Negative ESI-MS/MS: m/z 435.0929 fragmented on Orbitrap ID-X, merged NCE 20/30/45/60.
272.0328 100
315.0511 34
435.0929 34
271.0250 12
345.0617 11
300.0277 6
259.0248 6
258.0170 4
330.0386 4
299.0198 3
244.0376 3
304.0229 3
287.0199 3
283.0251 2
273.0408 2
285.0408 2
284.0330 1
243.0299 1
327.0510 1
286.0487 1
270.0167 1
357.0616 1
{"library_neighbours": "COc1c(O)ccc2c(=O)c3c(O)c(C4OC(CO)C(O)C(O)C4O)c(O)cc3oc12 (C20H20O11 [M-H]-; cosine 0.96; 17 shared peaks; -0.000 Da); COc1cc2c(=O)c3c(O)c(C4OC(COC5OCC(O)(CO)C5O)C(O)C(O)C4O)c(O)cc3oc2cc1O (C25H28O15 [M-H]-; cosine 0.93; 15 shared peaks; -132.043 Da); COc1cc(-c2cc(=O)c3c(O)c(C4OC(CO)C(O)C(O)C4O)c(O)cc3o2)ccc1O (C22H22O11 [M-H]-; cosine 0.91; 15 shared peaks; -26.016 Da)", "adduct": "[M-H]-", "formula": "C20H20O11", "precursor_ion": "C20H19O11-", "smiles": "COc1cc2c(=O)c3c(O)c(C4OC(CO)C(O)C(O)C4O)c(O)cc3oc2cc1O", "name": "7-O-Methylmangiferin"}
